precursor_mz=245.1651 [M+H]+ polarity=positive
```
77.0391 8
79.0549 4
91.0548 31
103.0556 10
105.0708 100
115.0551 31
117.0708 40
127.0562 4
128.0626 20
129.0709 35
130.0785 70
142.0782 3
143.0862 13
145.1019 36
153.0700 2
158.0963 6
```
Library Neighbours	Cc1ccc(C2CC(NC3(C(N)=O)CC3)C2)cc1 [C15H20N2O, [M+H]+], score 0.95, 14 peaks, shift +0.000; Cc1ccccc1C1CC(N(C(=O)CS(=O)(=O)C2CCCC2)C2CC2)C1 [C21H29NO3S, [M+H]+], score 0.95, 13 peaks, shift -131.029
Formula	C15H20N2O
Precursor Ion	C15H21N2O+
Fragments	145.1019 C11H13+; 130.0785 C10H10+; 129.0709 C10H9+; 128.0626 C10H8+; 117.0708 C9H9+; 115.0551 C9H7+; 105.0708 C8H9+; 91.0548 C7H7+
Diagnostic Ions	91.0548 = benzyl/tropylium; 77.0391 = phenyl
Smiles	Cc1ccccc1C1CC(NC2(C(N)=O)CC2)C1
Instrument	Bruker timsTOF Pro 2
Collision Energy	40 eV
Ccs	161.9
